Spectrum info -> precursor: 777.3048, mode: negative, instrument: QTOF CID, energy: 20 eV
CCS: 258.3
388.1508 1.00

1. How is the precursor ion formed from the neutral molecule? [2M-H]-
2. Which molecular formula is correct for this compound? C17H22F3N3O4
